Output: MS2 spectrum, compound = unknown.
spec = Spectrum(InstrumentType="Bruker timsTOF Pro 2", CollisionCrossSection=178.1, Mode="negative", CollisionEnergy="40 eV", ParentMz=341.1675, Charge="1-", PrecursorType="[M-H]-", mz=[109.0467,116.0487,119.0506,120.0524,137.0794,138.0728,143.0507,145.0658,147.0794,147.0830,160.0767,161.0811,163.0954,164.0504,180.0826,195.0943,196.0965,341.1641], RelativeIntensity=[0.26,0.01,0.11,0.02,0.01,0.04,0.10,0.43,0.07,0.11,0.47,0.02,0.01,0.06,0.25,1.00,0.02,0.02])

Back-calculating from [M-H]-, 341.1675 + 1.0073 yields a neutral mass of 342.1748 Da.
Formula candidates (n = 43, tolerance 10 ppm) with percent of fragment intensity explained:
C20H23FN2O2 +1.2 ppm, 95%
C17H24F2N2O3 -2.1 ppm, 89%
C13H20F2N8O +5.7 ppm, 91%
C16H19FN8 +9.1 ppm, 94%
C20H23FN2O2 is favoured by the fragmentation data (+1.2 ppm; RDBE 10).
MS2 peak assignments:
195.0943 C10H12FN2O-, loss of C10H10O
180.0826 C10H11FNO-, loss of C10H11NO
160.0767 C10H10NO-, loss of C10H12FNO
145.0658 C10H9O-, loss of C10H13FN2O
109.0467 C7H6F-, loss of C13H16N2O2
Suggested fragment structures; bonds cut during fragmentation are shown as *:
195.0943 *NCC(=O)NCc1ccc(F)c(C)c1
180.0826 *CC(=O)NCc1ccc(F)c(C)c1
160.0767 *NC1CCCc2c(O)cccc21
145.0658 *C1CCCc2c(O)cccc21
Verdict: N-[(4-fluoro-3-methylphenyl)methyl]-2-[(5-hydroxy-1,2,3,4-tetrahydronaphthalen-1-yl)amino]acetamide, formula C20H23FN2O2, SMILES Cc1cc(CNC(=O)CNC2CCCc3c(O)cccc32)ccc1F.
